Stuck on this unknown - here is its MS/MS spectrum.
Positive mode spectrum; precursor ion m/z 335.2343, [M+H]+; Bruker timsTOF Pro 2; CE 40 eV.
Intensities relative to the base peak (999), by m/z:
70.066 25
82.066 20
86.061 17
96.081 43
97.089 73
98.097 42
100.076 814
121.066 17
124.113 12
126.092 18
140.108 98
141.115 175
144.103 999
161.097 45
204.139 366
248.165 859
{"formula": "C19H30N2O3", "smiles": "Cc1ccc(OC2CCN(CC(O)CN3CCOCC3)CC2)cc1"}
